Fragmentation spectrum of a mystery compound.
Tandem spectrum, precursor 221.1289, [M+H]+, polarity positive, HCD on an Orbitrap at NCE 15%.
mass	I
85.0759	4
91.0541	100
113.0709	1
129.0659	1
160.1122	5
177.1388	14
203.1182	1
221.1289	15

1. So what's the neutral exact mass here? 220.1212
2. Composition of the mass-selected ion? C12H17N2O2+
3. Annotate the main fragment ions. 177.1388 C11H17N2+; 160.1122 C11H14N+; 91.0541 C7H7+
4. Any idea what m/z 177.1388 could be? C11H17N2+
5. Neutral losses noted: CO2 (carbon dioxide) to 177.1388
6. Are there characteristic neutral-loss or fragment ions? 91.0541 = benzyl/tropylium
7. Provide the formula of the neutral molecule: C12H16N2O2
8. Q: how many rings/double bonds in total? 6
9. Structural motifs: primary amine, carbamate, benzene ring, pyrrolidine
10. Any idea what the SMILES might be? NC1CCN(C(=O)OCc2ccccc2)C1
